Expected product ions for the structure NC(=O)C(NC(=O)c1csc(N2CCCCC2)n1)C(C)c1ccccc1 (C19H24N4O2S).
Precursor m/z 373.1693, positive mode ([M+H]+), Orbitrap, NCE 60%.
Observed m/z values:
213.0695 (999), 84.0806 (288) = C5H10N+, 167.0639 (210) = C8H11N2S+, 96.0806 (189), 126.0371 (74), 69.0697 (70) = C5H9+, 79.0541 (48) = C6H7+, 83.9901 (35) = C3H2NS+, 134.0839 (35) = C8H10N2+, 108.0807 (27), 55.0541 (23) = C4H7+, 91.0541 (21) = C7H7+.
